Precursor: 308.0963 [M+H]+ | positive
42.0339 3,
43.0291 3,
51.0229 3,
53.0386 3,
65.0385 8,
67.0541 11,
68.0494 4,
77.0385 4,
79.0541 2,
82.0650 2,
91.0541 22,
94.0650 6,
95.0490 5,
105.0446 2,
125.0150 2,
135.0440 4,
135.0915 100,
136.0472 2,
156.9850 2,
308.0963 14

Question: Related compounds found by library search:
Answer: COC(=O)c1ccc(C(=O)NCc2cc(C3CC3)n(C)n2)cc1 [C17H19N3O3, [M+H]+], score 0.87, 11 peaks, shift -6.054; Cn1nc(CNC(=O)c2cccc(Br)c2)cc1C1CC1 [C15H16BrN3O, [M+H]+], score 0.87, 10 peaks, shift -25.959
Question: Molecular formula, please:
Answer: C15H15ClFN3O
Question: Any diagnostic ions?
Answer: 125.0150 = chlorobenzyl; 77.0385 = phenyl
Question: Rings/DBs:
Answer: 9
Question: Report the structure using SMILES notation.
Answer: C1CC1c1cc(CNC(=O)c2c(F)cccc2Cl)nn1C
Question: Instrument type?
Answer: Orbitrap ID-X, MSn scans merged into one pseudo-MS2
Question: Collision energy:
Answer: NCE 20/30/40/60 merged
